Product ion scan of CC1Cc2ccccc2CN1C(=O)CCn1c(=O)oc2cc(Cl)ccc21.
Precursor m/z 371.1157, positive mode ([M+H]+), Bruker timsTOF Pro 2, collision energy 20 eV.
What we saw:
148.113;143 C10H14N+
182.001;217 C8H5ClNO2+
202.123;63 C13H16NO+
224.012;999 C10H7ClNO3+
371.117;700 C20H20ClN2O3+
CCS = 190.4
